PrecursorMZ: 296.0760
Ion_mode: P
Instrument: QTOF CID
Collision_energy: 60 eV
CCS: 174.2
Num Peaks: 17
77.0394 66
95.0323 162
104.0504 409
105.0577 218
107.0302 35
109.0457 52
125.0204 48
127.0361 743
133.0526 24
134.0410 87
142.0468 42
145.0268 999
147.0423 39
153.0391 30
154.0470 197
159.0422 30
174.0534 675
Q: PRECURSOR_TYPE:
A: [M+H]+
Q: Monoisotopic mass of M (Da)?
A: 295.0681
Q: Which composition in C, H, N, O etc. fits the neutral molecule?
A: C12H8F3N5O
Q: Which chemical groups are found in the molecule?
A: amide; nitrile; benzene ring; trifluoromethyl
Q: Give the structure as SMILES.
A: c1cc(C(F)(F)F)ccc1NC(=O)Cn1cnnc1C#N
